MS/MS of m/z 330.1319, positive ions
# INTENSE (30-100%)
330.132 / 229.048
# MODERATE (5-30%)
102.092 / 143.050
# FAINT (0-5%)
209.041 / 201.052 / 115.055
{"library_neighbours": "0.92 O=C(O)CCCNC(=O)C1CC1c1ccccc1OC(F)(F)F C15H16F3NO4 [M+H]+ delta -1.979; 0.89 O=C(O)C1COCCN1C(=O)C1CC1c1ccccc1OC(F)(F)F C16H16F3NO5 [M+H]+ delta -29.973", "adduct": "[M+H]+", "formula": "C16H18F3NO3", "fragments": "229.048 C11H8F3O2+; 209.041 C11H7F2O2+; 143.050 C10H7O+; 102.092 C5H12NO+", "smiles": "O=C(NCC1CCOC1)C1CC1c1ccccc1OC(F)(F)F", "instrument": "Bruker timsTOF Pro 2", "collision_energy": "20 eV", "ccs": "167.9"}
